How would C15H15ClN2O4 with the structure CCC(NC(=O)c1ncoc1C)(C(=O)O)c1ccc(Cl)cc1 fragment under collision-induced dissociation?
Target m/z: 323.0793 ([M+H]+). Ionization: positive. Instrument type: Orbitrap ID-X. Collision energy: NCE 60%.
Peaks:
(43.0177 14)
(57.0332 13) = C3H5O+
(68.0127 13) = C3H2NO+
(95.0488 53)
(110.0234 11) = C5H4NO2+
(113.0150 78) = C6H6Cl+
(116.0617 20) = C9H8+
(125.0150 50) = C7H6Cl+
(128.0338 100) = C5H6NO3+
(141.0099 69) = C7H6ClO+
